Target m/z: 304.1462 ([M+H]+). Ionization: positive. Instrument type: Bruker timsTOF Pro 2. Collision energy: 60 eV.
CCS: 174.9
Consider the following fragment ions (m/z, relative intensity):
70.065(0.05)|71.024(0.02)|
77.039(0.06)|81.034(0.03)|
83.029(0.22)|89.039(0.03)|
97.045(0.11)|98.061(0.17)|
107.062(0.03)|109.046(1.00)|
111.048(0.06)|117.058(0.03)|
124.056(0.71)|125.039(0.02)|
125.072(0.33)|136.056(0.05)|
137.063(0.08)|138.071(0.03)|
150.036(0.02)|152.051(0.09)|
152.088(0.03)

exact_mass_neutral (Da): 303.1383
The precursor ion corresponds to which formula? C16H19FN3O2+
The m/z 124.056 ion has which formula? C7H7FN+
Neutral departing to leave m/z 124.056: C9H12N2O2
Deduce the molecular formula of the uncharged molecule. C16H18FN3O2
Total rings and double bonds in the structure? 9
Report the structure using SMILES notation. Cc1ccc(F)cc1NC(=O)CCn1cnc(C)c(C)c1=O
